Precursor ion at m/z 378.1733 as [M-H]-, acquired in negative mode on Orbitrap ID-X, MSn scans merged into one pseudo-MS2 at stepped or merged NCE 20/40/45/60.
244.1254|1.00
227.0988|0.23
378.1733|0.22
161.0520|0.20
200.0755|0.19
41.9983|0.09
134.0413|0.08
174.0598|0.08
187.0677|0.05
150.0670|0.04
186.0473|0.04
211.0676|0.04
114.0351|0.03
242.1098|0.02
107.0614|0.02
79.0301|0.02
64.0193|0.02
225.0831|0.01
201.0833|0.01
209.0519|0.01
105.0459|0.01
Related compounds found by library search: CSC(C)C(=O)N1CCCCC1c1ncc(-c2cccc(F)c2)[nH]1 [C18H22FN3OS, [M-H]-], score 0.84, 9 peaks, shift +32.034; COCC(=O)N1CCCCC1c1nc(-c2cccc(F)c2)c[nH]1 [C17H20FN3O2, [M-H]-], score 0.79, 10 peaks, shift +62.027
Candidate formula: C21H22FN5O
Major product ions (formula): 244.1254 C14H15FN3-; 227.0988 C14H12FN2-; 200.0755 C12H9FN2-; 161.0520 C9H6FN2-; 41.9983 CNO-
Enter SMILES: c1(C2CCCCN2C(=O)CCc2cncnc2)ncc(-c2cccc(F)c2)[nH]1
